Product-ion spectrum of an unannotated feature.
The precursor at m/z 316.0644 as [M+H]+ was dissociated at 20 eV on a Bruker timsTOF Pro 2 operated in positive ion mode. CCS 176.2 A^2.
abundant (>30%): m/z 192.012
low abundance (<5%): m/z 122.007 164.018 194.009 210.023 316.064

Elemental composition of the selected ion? C16H14NO4S+. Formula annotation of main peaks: 192.012 C9H6NO2S+. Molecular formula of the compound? C16H13NO4S. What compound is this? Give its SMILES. Cc1oc(-c2cccs2)nc1C(=O)Oc1ccc(OC)cc1.
